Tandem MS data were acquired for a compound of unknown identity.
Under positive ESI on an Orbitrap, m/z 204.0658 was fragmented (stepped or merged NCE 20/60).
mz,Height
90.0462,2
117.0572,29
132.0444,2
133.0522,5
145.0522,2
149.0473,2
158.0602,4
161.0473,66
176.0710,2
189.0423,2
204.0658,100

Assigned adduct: [M+H]+. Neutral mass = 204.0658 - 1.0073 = 203.0585 Da.
My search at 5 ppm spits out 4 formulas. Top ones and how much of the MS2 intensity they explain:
C11H9NO3 +1.4 ppm, 100%
C9H11F2NS +2.4 ppm, 29%
C8H10FNO4 -4.2 ppm, 2%
Second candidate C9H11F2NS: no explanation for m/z 161.0473. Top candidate C11H9NO3: C9H7NO2+.
The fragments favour C11H9NO3 (+1.4 ppm; RDBE 8).
Fragment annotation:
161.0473 C9H7NO2+, loss of C2H3O
158.0602 C10H8NO+, loss of formic acid (or H2O + CO) (CH2O2)
117.0572 C8H7N+, loss of C3H3O3
These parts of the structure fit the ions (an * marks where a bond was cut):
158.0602 *c1ccnc2ccc(OC)cc12
Class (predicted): Organoheterocyclic compounds > Quinolines and derivatives > Quinoline carboxylic acids
We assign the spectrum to Quininic acid, formula C11H9NO3, SMILES COc1ccc2nccc(C(=O)O)c2c1.
